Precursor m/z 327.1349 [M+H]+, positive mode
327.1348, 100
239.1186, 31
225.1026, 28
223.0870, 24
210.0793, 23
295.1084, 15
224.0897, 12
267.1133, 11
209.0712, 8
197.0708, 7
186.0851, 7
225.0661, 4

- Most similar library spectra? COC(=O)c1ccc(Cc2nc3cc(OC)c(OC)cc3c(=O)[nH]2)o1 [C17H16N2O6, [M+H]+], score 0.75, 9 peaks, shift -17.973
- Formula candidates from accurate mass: C15H19FN2O5 (-0.5 ppm), C21H17F3 (-1.9 ppm), C18H18N2O4 (+3.0 ppm), C18H18F4O (-5.4 ppm); 54 CHNOPSFCl formulas within 10 ppm
- Suggest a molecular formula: C18H18N2O4
- Major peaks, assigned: 295.1084 C17H15N2O3+, 267.1133 C16H15N2O2+, 239.1186 C15H15N2O+, 225.1026 C14H13N2O+, 223.0870 C14H11N2O+, 210.0793 C13H10N2O+, 209.0712 C13H9N2O+, 197.0708 C12H9N2O+
- SMILES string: COC(=O)c1ccc(Cc2nc3ccc(C(C)C)cc3c(=O)[nH]2)o1
- Exam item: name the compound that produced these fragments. methyl 5-{[4-oxo-6-(propan-2-yl)-3,4-dihydroquinazolin-2-yl]methyl}furan-2-carboxylate
- Instrument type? Bruker timsTOF Pro 2
- Energy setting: 20/40/60 eV combined
- Collision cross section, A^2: 180.7
